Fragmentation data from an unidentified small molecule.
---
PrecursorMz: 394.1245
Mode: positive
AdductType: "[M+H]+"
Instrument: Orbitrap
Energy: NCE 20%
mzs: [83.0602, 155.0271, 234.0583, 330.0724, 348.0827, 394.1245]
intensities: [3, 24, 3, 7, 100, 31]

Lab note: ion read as [M+H]+, so M = 394.1245 - 1.0073 = 393.1172 Da.
How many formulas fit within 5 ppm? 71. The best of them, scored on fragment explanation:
C13H24ClN7OS2 0.0 ppm, 100%
C12H24N7O2PS2 +0.4 ppm, 100%
C18H23N3O3S2 -2.2 ppm, 100%
Fragment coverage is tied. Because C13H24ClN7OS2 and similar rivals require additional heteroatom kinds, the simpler C18H23N3O3S2 is chosen (-2.2 ppm; RDBE 9).
Peak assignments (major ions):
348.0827 C16H18N3O2S2+, loss of ethanol (C2H6O)
330.0724 C16H16N3OS2+, loss of C2H8O2
234.0583 C12H12NO2S+, loss of C6H12N2OS
155.0271 C6H7N2OS+, loss of C12H17NO2S
83.0602 C4H7N2+, loss of C14H17NO3S2
Each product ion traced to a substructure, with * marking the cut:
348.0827 *C(=O)c1c(NC(=O)CSc2nccn2C)sc2c1CCCCC2
234.0583 *CC(=O)Nc1sc2c(c1C(*)=O)CCCCC2
155.0271 *C(=O)CSc1nccn1C
83.0602 *c1nccn1C
We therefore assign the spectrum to CCOC(=O)c1c(NC(=O)CSc2nccn2C)sc2c1CCCCC2, a compound of formula C18H23N3O3S2.
Positional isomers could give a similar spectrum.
